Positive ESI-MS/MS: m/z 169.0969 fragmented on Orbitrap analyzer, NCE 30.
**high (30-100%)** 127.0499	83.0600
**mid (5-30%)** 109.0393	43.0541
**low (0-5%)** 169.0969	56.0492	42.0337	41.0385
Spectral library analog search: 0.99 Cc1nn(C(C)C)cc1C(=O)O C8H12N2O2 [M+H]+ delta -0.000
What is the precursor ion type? [M+H]+
Monoisotopic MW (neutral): 168.0899
Formula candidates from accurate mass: C8H12N2O2 (-1.5 ppm)
Give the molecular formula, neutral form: C8H12N2O2
Structure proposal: Cc1c(C(=O)O)cnn1C(C)C
